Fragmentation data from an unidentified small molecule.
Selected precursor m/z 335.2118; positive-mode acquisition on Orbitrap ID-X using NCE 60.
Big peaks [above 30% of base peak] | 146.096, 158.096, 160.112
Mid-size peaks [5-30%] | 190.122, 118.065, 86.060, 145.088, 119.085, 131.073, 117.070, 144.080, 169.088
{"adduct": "[M+H]+", "precursor_ion": "C22H27N2O+", "formula": "C22H26N2O", "smiles": "Cc1c(C)n(CC(O)CN2CCc3ccccc3C2)c2ccccc12"}
